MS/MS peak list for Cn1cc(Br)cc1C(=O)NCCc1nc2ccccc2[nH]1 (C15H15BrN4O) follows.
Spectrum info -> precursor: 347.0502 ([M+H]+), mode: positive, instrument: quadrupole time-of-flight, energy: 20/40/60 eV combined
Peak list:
tall (> 30 %) at m/z 145.076 [C9H9N2+]; 185.955 [C6H5BrNO+]; 188.082 [C10H10N3O+]; 347.051 [C15H16BrN4O+].
medium (5–30 %) at m/z 92.050 [C6H6N+]; 132.069 [C8H8N2+]; 157.960 [C5H5BrN+].
short (≤ 5 %) at m/z 130.950.
